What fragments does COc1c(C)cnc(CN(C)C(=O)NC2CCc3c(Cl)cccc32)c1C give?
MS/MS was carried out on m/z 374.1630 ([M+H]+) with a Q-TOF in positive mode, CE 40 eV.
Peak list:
77.039 22 C6H5+
93.070 38
120.081 319 C8H10N+
150.092 999 C9H12NO+
151.032 79 C9H8Cl+
181.134 639 C10H17N2O+
207.113 39 C11H15N2O2+
